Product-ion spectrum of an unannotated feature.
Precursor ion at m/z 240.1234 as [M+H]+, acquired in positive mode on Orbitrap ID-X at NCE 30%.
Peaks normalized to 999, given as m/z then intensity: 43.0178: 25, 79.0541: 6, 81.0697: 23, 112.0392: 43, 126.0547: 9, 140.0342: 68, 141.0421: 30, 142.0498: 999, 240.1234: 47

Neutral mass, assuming [M+H]+: 240.1234 - 1.0073 = 239.1161 Da.
There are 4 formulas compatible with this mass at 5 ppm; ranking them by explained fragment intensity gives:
C12H17NO4 +1.5 ppm, 100%
C10H19F2NOS +2.4 ppm, 95%
C13H13N5 -4.1 ppm, 2%
m/z 112.0392: C5H6NO2+ (C12H17NO4); unassigned (C10H19F2NOS).
Result: C12H17NO4 explains the most MS/MS signal at +1.5 ppm, RDBE 5.
Here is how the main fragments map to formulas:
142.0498 C6H8NO3+, loss of C6H10O
141.0421 C6H7NO3+, loss of C6H11O
140.0342 C6H6NO3+, loss of C6H12O
112.0392 C5H6NO2+, loss of C7H12O2
So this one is Dihydroisoflavipucine, C12H17NO4, with SMILES c1(C)cc2c(c(=O)[nH]1)OC(C(O)CC(C)C)O2.
Assign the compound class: Hydropyridines
Known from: Aspergillus terreus
